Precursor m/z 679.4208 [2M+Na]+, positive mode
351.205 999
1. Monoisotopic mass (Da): 328.2151
2. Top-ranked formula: C20H28N2O2
3. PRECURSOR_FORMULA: C40H56N4NaO4+
4. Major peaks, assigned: 351.205 C20H28N2NaO2+
5. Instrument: Bruker timsTOF Pro 2
6. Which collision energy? 60 eV
7. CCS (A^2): 266.6
